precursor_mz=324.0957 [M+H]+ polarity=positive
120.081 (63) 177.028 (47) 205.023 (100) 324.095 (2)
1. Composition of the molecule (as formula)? C15H12F3N3O2
2. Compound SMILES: O=C(Cn1nc(C(F)(F)F)ccc1=O)N1CCc2ccccc21
3. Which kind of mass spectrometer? Bruker timsTOF Pro 2
4. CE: 20 eV
5. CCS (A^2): 167.2
